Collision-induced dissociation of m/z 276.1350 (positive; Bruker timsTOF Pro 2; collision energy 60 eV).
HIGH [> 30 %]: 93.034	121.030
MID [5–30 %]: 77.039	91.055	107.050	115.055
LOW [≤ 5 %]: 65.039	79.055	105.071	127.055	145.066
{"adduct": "[M+H]+", "formula": "C14H17N3O3", "fragments": "145.066 C10H9O+, 121.030 C7H5O2+, 115.055 C9H7+, 107.050 C7H7O+, 93.034 C6H5O+, 91.055 C7H7+, 79.055 C6H7+, 77.039 C6H5+", "smiles": "CCCOc1ccccc1C(=O)Nc1nonc1CC"}
